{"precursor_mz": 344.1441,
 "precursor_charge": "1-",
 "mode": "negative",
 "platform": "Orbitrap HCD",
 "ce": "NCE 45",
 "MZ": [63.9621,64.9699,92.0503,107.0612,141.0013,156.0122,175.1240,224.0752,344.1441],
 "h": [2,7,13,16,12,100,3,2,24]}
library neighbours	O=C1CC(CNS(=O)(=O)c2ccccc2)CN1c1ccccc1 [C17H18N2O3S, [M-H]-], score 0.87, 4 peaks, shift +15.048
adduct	[M-H]-
candidate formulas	C18H23N3O2S (+0.8 ppm), C17H25ClFNO3 (+2.0 ppm), C16H25FNO4P (+2.5 ppm), C15H24FN3O3S (-2.5 ppm), C12H26Cl2FN5O (+4.4 ppm); 29 CHNOPSFCl formulas within 5 ppm
formula	C18H23N3O2S
fragments	156.0122 C6H6NO2S-, 107.0612 C6H7N2-, 92.0503 C6H6N-
smiles	Cc1cc(N2CCC(CNS(=O)(=O)c3ccccc3)CC2)ccn1
